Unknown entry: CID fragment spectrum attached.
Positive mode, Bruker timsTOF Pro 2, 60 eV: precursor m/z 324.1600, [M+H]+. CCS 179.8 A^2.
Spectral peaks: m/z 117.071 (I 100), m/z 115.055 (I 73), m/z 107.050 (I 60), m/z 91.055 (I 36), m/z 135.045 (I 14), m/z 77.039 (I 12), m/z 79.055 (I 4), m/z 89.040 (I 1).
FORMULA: C20H21NO3
NAME: 4-{[2-(2,3-dihydro-1H-inden-1-yl)-N-methylacetamido]methyl}benzoic acid
SMILES: CN(Cc1ccc(C(=O)O)cc1)C(=O)CC1CCc2ccccc21
